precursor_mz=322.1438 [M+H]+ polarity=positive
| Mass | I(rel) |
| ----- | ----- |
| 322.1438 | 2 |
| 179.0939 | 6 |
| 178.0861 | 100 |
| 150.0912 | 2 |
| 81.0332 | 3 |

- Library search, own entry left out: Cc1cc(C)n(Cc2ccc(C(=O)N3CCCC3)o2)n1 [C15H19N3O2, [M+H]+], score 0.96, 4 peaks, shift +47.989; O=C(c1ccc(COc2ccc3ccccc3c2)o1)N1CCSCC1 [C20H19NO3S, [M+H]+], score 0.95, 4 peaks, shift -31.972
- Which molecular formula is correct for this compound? C20H19NO3
- Annotate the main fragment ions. 179.0939 C10H13NO2+; 178.0861 C10H12NO2+
- Number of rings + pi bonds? 12
- What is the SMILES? C1CCCN1C(=O)c1ccc(COc2cccc3ccccc23)o1
- Instrument: Orbitrap ID-X
- Which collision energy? NCE 15%
